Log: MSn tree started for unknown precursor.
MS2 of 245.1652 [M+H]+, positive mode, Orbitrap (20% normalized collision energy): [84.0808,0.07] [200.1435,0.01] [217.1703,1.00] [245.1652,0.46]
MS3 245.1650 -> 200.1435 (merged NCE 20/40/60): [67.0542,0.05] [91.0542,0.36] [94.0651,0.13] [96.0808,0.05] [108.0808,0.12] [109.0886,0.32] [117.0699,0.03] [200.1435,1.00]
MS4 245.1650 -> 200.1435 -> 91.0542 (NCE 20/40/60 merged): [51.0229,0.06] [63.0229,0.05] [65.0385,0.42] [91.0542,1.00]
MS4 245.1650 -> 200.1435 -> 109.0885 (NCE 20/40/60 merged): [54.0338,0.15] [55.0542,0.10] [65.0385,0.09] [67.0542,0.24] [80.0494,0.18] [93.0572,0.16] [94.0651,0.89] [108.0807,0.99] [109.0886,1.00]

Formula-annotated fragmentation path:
C15H21N2O+ -(CH3NO)-> C14H18N+ -(C7H11N)-> C7H7+
C15H21N2O+ -(CH3NO)-> C14H18N+ -(C7H7)-> C7H11N+
1. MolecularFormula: C15H20N2O
2. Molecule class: Carboxylic acids and derivatives / Amino acids, peptides, and analogues
3. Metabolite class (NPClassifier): Alkaloids / Lysine alkaloids
4. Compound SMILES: O=C1NC(Cc2ccccc2)CN2CCCCC12
5. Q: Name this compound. Verruculotoxin
6. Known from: Talaromyces verruculosus
